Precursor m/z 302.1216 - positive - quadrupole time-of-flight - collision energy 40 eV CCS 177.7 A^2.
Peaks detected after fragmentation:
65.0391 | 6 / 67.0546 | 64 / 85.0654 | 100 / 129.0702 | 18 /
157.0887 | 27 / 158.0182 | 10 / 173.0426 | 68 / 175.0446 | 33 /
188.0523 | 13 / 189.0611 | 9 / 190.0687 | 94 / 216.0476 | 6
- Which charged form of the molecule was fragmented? [M+H]+
- Provide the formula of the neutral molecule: C17H19NO2S
- Functional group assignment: amide, benzene ring, thiophene
- Elucidated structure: Cc1ccsc1-c1cccc(NC(=O)C2CCOCC2)c1
- Give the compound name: N-[3-(3-methylthiophen-2-yl)phenyl]oxane-4-carboxamide
